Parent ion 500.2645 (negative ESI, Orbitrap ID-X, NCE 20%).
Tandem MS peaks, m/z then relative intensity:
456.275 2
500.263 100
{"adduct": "[M-H]-", "candidate_formulas": "C23H40ClN5O5 (0.0 ppm), C28H39NO7 (-1.7 ppm), C21H45ClN3O6P (-3.3 ppm); 71 CHNOPSFCl formulas within 5 ppm", "formula": "C28H39NO7", "precursor_ion": "C28H38NO7-", "class": "Amino acids, peptides, and analogues", "np_class": "Terpenoids > Pseudoalkaloids", "smiles": "CC(C)C(C(=O)O)N1Cc2c(cc(O)c3c2OC2(C3)C(C)CCC3C(C)(C)C(O)C(O)CC32C)C1=O"}
